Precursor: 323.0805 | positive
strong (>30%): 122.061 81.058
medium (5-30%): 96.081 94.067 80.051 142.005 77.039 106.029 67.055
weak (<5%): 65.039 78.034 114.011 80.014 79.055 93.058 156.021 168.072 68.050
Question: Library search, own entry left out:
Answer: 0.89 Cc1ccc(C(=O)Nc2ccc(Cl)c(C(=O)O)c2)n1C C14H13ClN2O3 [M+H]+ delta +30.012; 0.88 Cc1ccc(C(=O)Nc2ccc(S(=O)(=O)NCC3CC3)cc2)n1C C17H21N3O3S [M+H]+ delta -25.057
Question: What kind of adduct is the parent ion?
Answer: [M+H]+
Question: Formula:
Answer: C15H15ClN2O4
Question: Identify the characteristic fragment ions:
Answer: 77.039 = phenyl
Question: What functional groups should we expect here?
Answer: carboxylic acid; amide; benzene ring; aryl chloride
Question: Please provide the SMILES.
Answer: Cc1cc(C(=O)Nc2ccc(OCC(=O)O)c(Cl)c2)c(C)[nH]1
Question: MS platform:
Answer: Bruker timsTOF Pro 2
Question: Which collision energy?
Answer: 60 eV
